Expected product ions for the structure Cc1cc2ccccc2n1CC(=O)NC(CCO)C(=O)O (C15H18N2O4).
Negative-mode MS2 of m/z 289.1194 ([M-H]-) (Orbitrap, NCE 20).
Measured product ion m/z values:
mz:
118.0505; 144.0812; 188.0713; 245.1293; 271.1086; 289.1194
Rel. Int.:
100.0; 3.3; 9.7; 13.8; 8.8; 72.2
ann:
C4H8NO3-; C10H10N-; -; C14H17N2O2-; C15H15N2O3-; C15H17N2O4-
